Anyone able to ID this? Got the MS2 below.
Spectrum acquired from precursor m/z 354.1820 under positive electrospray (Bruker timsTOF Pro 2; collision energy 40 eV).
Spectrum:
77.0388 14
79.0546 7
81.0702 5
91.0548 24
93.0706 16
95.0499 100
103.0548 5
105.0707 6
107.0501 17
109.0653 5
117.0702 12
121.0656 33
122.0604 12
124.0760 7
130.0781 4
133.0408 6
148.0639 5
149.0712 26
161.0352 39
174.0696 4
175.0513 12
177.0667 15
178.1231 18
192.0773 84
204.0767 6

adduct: [M+H]+
precursor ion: C20H24N3O3+
formula: C20H23N3O3
smiles: Cc1cc(C(=O)N2CCCCCC2c2ccc(C)o2)c2c(C)noc2n1
